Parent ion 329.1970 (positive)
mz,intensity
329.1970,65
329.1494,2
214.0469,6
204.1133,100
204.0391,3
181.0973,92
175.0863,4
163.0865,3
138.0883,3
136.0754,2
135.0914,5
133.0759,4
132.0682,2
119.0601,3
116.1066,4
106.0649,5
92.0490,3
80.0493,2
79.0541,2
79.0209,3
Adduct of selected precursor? [M+H-H2O]+
Formula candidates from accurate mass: C16H28F2N4S (0.0 ppm), C18H26N4O3 (-0.6 ppm), C12H27N8O2P (+2.4 ppm); 16 CHNOPSFCl formulas within 5 ppm
Molecular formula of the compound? C18H26N4O3
DBE: 8
What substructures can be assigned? amide; pyridine; morpholine
Any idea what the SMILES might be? CC(=O)NC1(C(=O)Nc2ccc(N3CCOCC3)cn2)CCCCC1
MS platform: Orbitrap ID-X
Energy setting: NCE 20/45/60 merged
